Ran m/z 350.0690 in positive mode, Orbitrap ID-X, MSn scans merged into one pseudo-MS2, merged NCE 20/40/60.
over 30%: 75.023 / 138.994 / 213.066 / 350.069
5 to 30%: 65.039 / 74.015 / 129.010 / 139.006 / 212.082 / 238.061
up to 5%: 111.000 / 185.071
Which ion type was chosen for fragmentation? [M+H]+
Formula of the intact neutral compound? C19H12ClN3O2
Propose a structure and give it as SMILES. c1c(NC(=O)c2cccc(Cl)c2)cncc1-c1nc2ccccc2o1
